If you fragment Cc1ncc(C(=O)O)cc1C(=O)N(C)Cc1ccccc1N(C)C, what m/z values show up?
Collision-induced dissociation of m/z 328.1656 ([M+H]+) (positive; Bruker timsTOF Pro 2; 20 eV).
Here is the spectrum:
134.0974	999
328.1659	232
164.0351	226
207.0770	61
